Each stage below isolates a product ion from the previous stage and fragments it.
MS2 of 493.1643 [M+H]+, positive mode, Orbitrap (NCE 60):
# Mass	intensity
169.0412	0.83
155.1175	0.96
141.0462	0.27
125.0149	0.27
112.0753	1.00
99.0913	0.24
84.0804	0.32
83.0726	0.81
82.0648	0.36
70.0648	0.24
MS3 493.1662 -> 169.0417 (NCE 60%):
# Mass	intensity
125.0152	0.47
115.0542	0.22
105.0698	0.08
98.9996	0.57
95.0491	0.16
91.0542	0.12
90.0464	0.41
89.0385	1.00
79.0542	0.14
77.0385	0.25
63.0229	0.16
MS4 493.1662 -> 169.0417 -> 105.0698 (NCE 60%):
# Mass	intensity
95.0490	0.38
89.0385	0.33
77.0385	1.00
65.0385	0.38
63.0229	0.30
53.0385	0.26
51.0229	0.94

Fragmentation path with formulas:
C25H31Cl2N2O4+ -(C16H21ClN2O3)-> C9H10ClO+ -(CHClO)-> C8H9+
1. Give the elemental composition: C25H30Cl2N2O4
2. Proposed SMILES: c1(C)cc(Cl)ccc1OC(C)C(=O)N1CCCN(C(=O)C(C)Oc2ccc(Cl)cc2C)CC1
3. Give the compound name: 1,4-bis[2-(4-chloro-2-methylphenoxy)propanoyl]-1,4-diazepane
